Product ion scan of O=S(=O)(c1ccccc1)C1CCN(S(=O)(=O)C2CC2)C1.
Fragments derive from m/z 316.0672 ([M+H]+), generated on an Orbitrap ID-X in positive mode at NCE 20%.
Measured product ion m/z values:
316.067:999[C13H18NO4S2+] 252.105:491 210.058:194[C10H12NO2S+] 174.058:156[C7H12NO2S+] 110.096:161 79.021:93[C2H7OS+] 70.065:132[C4H8N+] 68.049:231[C4H6N+]
